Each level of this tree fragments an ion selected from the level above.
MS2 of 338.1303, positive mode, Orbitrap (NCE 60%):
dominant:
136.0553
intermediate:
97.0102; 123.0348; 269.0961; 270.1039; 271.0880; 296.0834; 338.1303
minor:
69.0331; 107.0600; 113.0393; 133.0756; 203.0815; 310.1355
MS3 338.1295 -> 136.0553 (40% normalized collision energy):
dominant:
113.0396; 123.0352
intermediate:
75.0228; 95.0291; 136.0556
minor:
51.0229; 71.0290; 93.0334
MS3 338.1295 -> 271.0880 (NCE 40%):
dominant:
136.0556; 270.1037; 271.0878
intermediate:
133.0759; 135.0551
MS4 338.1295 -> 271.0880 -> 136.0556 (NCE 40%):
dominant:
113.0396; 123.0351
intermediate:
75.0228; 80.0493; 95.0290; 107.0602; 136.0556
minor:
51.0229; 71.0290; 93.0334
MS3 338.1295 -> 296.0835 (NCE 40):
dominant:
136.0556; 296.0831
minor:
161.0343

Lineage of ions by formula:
C19H17FN3O2+ -(C3H6)-> C16H11FN3O2+
1. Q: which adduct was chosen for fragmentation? [M+H]+
2. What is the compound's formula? C19H16FN3O2
3. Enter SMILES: c1(F)ccc(-n2c(C)nc3ccc(NC(=O)C4CC4)cc3c2=O)cc1
